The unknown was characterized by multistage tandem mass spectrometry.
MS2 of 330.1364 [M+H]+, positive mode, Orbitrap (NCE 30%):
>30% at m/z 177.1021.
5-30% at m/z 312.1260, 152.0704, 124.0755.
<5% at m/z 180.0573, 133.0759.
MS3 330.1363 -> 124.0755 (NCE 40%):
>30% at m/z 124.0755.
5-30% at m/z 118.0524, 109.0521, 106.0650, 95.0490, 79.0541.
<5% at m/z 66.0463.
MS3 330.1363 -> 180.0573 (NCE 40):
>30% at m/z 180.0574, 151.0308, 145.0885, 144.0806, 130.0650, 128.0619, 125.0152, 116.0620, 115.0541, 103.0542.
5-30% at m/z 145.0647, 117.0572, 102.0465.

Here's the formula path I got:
C18H21ClN3O+ -(C8H10N2O)-> C10H11ClN+
{"formula": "C18H20ClN3O", "smiles": "CCc1ccnc(C(=O)N2CCNC(c3ccc(Cl)cc3)C2)c1"}
